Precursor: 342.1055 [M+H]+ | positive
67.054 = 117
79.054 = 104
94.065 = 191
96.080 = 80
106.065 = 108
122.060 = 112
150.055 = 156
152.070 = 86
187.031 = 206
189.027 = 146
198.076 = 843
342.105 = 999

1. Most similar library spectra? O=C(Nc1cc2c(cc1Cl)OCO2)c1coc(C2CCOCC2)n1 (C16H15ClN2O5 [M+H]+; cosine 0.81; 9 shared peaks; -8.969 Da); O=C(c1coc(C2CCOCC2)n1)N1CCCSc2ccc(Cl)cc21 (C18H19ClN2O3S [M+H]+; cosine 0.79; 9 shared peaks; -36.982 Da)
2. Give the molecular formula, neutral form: C15H14F3N3O3
3. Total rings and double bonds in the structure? 9
4. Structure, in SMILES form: FC(F)(F)c1ccc(NC(=O)c2coc(C3CCOCC3)n2)cn1
5. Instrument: Orbitrap ID-X
6. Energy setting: stepped or merged NCE 15/20/30/60
